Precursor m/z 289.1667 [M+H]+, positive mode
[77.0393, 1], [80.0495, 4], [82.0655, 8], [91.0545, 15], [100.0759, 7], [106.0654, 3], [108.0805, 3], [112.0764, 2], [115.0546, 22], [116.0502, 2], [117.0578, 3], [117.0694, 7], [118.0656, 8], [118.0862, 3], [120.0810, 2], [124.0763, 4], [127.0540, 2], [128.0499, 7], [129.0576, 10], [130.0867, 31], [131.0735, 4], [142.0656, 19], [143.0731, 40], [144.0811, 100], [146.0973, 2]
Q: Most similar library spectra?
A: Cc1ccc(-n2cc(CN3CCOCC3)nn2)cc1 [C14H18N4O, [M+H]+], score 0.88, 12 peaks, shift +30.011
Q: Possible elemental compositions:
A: C7H22ClFN8O (+1.8 ppm), C15H20N4O2 (+2.8 ppm), C13H25N2O3P (-3.0 ppm); 16 CHNOPSFCl formulas within 10 ppm
Q: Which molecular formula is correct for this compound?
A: C15H20N4O2
Q: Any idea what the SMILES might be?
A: C1C(O)CN(Cc2cn(-c3ccccc3C)nn2)C1CO
Q: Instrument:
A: Bruker timsTOF Pro 2
Q: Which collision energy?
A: 40 eV
Q: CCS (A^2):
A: 172.3
